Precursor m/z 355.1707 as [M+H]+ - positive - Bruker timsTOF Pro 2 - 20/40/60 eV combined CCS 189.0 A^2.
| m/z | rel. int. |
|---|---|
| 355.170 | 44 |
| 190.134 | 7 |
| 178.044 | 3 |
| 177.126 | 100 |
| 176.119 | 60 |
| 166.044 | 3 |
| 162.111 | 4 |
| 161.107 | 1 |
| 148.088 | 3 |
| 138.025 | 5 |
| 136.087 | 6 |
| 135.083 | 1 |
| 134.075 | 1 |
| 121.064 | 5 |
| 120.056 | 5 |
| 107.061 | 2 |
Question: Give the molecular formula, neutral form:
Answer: C18H22N6S
Question: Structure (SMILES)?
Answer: Cn1cc(-c2csc(CNc3ccc(N4CCCCC4)cn3)n2)cn1
